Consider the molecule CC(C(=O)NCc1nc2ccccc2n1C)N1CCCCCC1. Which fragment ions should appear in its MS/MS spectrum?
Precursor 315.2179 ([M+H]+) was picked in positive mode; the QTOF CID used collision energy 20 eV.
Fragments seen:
30-100%: 126.1281 [C8H16N+] / 315.2187 [C18H27N4O+] | 5-30%: 160.0874 [C9H10N3+] / 216.1139 [C12H14N3O+]
Collision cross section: 179.4
